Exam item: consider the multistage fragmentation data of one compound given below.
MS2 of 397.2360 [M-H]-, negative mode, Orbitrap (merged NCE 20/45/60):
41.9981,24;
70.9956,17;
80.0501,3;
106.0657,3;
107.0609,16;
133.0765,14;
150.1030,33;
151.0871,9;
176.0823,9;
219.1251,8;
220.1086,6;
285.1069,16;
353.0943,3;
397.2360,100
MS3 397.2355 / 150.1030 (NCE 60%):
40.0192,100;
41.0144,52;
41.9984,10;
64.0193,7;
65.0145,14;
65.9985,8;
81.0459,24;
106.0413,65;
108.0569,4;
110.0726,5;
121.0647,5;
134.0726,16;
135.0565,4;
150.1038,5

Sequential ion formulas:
C21H29N6O2-, minus C13H17N3O2 gives C8H12N3-
{"formula": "C21H30N6O2", "smiles": "Cc1cc(N2CCN(C(=O)c3n[nH]c4c3CC(C)OC4C)CC2)nc(C(C)C)n1"}
